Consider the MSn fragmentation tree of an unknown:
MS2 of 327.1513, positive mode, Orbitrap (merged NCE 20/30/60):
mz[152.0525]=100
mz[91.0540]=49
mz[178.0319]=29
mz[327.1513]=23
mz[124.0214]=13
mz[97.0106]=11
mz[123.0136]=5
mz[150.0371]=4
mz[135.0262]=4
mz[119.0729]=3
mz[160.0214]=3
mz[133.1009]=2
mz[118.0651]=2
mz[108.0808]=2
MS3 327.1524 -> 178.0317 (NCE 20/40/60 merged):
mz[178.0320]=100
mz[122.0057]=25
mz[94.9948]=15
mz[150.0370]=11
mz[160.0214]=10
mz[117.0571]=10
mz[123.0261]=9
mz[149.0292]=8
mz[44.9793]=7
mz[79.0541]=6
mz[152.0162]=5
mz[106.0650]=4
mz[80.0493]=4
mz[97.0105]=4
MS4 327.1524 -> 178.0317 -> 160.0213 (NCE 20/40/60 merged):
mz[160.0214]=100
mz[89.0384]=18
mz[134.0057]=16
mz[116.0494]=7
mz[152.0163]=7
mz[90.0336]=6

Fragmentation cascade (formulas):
C19H23N2OS+ -(C10H15N)-> C9H8NOS+ -(H2O)-> C9H6NS+
adduct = [M+H]+
formula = C19H22N2OS
smiles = c1(CCC(C)NC(=O)c2cc3sccc3n2CC)ccccc1
name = 4-ETHYL-N-(4-PHENYLBUTAN-2-YL)-4H-THIENO[3,2-B]PYRROLE-5-CARBOXAMIDE
